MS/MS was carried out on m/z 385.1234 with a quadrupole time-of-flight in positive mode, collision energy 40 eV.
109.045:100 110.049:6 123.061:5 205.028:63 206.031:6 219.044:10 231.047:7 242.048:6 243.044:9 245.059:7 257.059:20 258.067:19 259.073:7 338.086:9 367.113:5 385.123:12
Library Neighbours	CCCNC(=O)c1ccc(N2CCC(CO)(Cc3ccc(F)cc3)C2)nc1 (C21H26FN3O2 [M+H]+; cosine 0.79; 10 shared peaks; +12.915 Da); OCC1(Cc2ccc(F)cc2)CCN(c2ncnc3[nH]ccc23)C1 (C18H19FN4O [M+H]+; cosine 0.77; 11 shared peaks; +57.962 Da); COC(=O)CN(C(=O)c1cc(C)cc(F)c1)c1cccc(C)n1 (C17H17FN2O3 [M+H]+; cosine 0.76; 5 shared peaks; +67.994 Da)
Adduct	[M+H]+
Neutral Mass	384.1153
Formula	C20H18ClFN4O
Smiles	N#Cc1c(N2CCC(CO)(Cc3ccc(F)cc3)C2)nc2cc(Cl)ccn12
